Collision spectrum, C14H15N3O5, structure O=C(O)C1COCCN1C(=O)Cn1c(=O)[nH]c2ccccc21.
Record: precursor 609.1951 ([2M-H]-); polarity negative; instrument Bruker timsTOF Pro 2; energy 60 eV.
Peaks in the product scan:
130.053 110
145.041 547
146.035 52
147.056 303
173.035 999
191.047 161
191.051 92
Ion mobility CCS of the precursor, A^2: 225.8
